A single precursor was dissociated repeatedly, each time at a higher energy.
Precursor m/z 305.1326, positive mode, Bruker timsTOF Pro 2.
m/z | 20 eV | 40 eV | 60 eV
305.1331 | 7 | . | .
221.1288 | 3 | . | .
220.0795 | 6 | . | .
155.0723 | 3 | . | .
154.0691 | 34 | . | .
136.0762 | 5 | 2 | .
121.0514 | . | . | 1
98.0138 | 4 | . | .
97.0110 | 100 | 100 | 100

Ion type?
[M+H]+
Formula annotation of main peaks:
154.0691 C8H12NS+, 97.0110 C5H5S+
Deduce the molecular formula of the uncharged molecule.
C16H20N2O2S
Translate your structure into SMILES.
C(=O)(Nc1ccccc1OC)C(C)N(C)Cc1cccs1
